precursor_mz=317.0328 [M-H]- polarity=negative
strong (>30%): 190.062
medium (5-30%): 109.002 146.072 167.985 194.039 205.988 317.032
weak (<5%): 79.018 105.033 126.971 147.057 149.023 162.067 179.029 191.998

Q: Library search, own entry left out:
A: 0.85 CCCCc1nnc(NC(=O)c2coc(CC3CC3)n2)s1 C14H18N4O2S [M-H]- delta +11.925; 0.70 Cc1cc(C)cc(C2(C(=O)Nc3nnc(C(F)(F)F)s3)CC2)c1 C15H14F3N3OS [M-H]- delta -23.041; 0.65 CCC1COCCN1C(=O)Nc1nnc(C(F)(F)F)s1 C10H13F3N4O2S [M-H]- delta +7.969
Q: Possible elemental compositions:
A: C9H12F2O10 (+0.7 ppm), C11H9F3N4O2S (+0.8 ppm), C6H10ClF3N8S (+3.5 ppm), C11H12FN2O6P (-5.1 ppm), C13H16ClFN2S2 (-8.4 ppm); 85 CHNOPSFCl formulas within 10 ppm
Q: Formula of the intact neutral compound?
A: C11H9F3N4O2S
Q: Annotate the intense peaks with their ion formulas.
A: 167.985 C3HF3N3S-, 147.057 C8H7N2O-
Q: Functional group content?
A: amide; trifluoromethyl
Q: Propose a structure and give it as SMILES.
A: O=C(Nc1nnc(C(F)(F)F)s1)c1coc(CC2CC2)n1
Q: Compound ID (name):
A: 2-(cyclopropylmethyl)-N-[5-(trifluoromethyl)-1,3,4-thiadiazol-2-yl]-1,3-oxazole-4-carboxamide
Q: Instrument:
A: Bruker timsTOF Pro 2
Q: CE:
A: 40 eV
Q: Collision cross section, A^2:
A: 170.1
